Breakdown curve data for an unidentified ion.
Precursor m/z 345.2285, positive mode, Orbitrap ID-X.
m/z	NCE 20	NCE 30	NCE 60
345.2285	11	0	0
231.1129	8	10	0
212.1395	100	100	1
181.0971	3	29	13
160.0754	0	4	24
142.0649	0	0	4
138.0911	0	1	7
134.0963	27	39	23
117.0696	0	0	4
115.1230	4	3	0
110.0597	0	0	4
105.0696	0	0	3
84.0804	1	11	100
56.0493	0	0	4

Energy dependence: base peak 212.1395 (C10H18N3O2+) at low CE -> 84.0804 (C5H10N+) at high CE.
Question: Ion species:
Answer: [M+H]+
Question: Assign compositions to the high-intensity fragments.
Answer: 212.1395 C10H18N3O2+; 181.0971 C9H13N2O2+; 160.0754 C10H10NO+; 134.0963 C9H12N+; 84.0804 C5H10N+
Question: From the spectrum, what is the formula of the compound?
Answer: C19H28N4O2
Question: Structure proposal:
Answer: CNC1CCCN(C(=O)CCNC(=O)N2CCc3ccccc3C2)C1
